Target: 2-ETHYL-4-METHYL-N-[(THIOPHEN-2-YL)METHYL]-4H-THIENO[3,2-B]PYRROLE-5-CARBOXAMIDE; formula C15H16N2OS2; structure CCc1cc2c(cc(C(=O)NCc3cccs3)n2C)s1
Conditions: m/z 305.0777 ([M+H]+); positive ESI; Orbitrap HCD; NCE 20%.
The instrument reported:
97.010 10
166.068 5
178.068 3
192.047 100
